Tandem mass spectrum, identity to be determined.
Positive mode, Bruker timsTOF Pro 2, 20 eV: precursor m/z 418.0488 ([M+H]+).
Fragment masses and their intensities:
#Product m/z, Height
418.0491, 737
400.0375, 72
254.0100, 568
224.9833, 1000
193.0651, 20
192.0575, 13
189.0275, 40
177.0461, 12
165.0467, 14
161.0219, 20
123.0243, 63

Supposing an [M+H]+ ion, M works out to 418.0488 - 1.0073 = 417.0415 Da.
259 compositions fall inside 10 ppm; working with C16H11F4N3O4S (+2.1 ppm; RDBE 11).
Going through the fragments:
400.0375 C16H10F4N3O3S+, loss of water (H2O)
224.9833 C7H4F3O3S+, loss of C9H8FN3O
123.0243 C7H4FO+, loss of C9H8F3N3O3S
So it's O=S(=O)(NCc1noc(-c2cccc(F)c2)n1)c1ccc(OC(F)(F)F)cc1, which fits C16H11F4N3O4S.
